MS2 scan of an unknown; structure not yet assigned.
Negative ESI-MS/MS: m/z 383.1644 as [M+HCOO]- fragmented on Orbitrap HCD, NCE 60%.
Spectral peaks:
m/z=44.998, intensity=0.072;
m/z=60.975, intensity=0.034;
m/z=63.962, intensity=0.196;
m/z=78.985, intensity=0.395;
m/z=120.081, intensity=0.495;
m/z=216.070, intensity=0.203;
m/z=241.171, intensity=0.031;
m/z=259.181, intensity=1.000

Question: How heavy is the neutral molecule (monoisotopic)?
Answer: 338.1664
Question: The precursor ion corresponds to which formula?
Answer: C18H27N2O5S-
Question: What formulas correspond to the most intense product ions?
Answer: 259.181 C16H23N2O-; 241.171 C16H21N2-; 216.070 C9H14NO3S-; 120.081 C8H10N-; 78.985 CH3O2S-; 63.962 O2S-; 60.975 CHOS-
Question: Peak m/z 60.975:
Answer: CHOS-
Question: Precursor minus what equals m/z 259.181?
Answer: C2H4O4S
Question: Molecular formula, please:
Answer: C17H26N2O3S
Question: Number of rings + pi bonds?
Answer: 6
Question: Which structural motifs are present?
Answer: amide; sulfonamide; benzene ring
Question: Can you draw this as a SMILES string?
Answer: O=S(C)(=O)N(CC(=O)Nc1cc(C)ccc1C)C1CCCCC1
